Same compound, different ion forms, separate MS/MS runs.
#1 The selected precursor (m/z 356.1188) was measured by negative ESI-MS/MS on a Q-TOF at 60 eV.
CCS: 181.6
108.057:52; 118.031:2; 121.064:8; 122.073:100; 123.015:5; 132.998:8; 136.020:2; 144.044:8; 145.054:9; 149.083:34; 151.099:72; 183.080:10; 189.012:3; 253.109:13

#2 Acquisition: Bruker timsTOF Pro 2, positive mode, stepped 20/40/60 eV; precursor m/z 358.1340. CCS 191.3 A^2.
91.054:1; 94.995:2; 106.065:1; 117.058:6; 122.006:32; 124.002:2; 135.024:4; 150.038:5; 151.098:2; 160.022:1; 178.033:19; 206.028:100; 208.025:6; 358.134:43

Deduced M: 357.1261 from 356.1188 as [M-H]-, 357.1267 from 358.1340 as [M+H]+.
Formula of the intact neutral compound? C17H19N5O2S. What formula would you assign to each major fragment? from the [M+H]+ precursor, 206.028 C10H8NO2S+, 178.033 C9H8NOS+, 150.038 C8H8NS+, 122.006 C6H4NS+, 117.058 C8H7N+. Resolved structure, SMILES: Cc1nc(C2CCN(C(=O)c3ccc4c(c3)NC(=O)C(C)S4)C2)n[nH]1.
